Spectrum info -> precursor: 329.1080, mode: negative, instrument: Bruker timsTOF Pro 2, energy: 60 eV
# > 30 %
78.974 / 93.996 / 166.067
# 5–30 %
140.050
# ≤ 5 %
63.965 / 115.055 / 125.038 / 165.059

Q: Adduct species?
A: [M-H]-
Q: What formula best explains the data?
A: C16H18N4O2S
Q: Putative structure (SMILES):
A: CC(C)(NS(C)(=O)=O)c1cn(-c2cccc3ccccc23)nn1
